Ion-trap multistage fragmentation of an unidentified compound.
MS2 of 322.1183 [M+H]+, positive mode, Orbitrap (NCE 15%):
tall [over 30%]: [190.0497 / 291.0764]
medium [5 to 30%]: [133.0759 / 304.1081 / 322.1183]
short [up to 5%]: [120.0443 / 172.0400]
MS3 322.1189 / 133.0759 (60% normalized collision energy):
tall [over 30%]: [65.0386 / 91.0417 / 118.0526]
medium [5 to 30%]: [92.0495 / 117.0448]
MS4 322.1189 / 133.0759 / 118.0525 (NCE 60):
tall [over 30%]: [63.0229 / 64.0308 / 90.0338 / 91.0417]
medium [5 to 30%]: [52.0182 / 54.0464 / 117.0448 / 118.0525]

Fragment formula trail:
C18H16N3O3+, minus C10H7NO3 gives C8H9N2+, minus CH3 gives C7H6N2+
Top-ranked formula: C18H15N3O3
Structure, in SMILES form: CNC(=O)c1cccc(NC(=O)c2cc3ccccc3[nH]c2=O)c1
